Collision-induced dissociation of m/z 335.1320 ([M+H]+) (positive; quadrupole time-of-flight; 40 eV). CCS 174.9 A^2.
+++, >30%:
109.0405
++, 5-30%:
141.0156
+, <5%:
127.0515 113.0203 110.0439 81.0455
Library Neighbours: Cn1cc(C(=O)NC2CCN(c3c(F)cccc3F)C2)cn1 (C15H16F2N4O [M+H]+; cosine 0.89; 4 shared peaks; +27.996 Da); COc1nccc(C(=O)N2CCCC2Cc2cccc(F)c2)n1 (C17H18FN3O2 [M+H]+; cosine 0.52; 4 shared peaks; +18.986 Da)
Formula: C16H16F2N4O2
Fragments: 141.0156 C7H3F2O+
Smiles: Cn1cnc(C(=O)N2CCN(C(=O)c3ccc(F)c(F)c3)CC2)c1
